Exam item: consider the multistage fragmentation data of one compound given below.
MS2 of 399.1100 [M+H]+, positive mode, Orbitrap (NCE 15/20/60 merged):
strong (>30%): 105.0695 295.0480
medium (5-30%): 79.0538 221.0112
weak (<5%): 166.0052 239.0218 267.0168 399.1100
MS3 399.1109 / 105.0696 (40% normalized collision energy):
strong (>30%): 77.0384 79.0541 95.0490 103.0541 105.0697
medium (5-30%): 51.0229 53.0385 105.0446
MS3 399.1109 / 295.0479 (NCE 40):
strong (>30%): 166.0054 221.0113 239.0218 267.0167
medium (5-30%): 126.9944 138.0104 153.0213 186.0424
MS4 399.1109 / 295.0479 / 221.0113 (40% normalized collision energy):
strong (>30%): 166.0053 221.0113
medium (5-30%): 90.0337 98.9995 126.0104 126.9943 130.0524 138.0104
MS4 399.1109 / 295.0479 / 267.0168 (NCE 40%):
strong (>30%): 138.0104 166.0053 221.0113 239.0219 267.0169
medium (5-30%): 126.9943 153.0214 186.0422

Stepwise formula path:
C21H20ClN2O4+, minus C13H11ClN2O4 gives C8H9+
C21H20ClN2O4+, minus C8H8 gives C13H12ClN2O4+, minus C3H6O2 gives C10H6ClN2O2+
C21H20ClN2O4+, minus C8H8 gives C13H12ClN2O4+, minus C2H4 gives C11H8ClN2O4+
Chemical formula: C21H19ClN2O4. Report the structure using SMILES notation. CCOC(=O)c1nn(-c2ccccc2Cl)c(=O)cc1OCc1ccc(C)cc1.
